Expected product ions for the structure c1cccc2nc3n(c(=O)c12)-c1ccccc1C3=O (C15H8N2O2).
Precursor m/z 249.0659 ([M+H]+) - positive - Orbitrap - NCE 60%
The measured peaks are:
65.038:9 77.038:2 90.034:4 92.049:2 95.049:9 111.044:2 120.044:9 121.028:6 129.045:3 130.029:100 146.024:7 166.065:6 192.068:5 193.076:3 221.072:16 249.067:14
